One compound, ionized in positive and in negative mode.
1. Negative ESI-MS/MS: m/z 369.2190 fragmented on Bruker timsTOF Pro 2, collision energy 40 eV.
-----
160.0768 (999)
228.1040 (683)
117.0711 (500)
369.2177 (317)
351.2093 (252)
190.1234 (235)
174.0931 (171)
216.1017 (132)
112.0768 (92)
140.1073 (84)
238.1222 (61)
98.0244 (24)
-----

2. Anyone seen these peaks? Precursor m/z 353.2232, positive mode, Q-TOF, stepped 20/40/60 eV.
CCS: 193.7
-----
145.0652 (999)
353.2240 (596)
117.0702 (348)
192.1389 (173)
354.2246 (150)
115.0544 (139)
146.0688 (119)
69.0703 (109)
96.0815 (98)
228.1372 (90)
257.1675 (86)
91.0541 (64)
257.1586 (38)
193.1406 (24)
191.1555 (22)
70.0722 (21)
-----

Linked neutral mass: 370.2263 from 369.2190 as [M-H]-, 370.2265 from 353.2232 as [M+H-H2O]+
Elemental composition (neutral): C22H30N2O3
Fragment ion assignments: from the [M+H-H2O]+ precursor, 192.1389 C12H18NO+; 145.0652 C10H9O+; 117.0702 C9H9+; 115.0544 C9H7+; 69.0703 C5H9+
Putative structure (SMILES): C=CC(C)(C)C(=O)N1CCC(O)(CNC(=O)c2cccc3c2CCC3)CC1
